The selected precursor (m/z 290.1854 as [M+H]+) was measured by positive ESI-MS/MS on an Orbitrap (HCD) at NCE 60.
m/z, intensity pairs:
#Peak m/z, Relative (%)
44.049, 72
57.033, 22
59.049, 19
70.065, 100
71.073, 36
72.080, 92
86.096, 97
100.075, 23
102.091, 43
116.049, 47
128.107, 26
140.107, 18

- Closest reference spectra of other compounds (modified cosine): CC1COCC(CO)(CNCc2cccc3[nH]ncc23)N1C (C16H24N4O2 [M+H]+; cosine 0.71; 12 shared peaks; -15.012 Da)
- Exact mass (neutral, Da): 289.1790
- Molecular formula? C16H23N3O2
- Which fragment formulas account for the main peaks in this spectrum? 86.096 C5H12N+, 72.080 C4H10N+, 70.065 C4H8N+
- What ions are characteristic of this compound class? 100.075 = methylene-morpholinium
- Which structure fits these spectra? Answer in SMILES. CC1COCC(CO)(CNCc2ccc(C#N)cc2)N1C
